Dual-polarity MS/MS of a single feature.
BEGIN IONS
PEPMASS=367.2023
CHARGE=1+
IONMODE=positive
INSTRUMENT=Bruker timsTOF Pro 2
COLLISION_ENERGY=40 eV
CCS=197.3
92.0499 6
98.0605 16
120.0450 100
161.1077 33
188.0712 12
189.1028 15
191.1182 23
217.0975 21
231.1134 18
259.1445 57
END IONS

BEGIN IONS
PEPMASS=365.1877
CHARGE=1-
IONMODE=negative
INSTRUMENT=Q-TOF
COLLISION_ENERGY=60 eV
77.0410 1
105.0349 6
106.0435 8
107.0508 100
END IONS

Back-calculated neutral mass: 366.1950 from 367.2023 as [M+H]+; 366.1950 from 365.1877 as [M-H]-.
FORMULA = C22H26N2O3
FRAGMENTS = from the [M-H]- precursor, 107.0508 C7H7O-; 106.0435 C7H6O-; 105.0349 C7H5O-
SMILES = Cc1ccc(OCCCC(=O)Nc2ccc(C(=O)N3CCCC3)cc2)cc1
